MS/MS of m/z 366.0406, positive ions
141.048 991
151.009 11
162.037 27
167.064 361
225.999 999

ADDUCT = [M+H]+
NEUTRAL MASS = 365.0326
FORMULA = C15H15N3O2S3
FRAGMENTS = 225.999 C9H8NO2S2+, 167.064 C8H11N2S+, 141.048 C6H9N2S+
SMILES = Cc1cc(C)nc(SCCS(=O)(=O)c2nc3ccccc3s2)n1
INSTRUMENT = Orbitrap ID-X
COLLISION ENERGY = NCE 30%
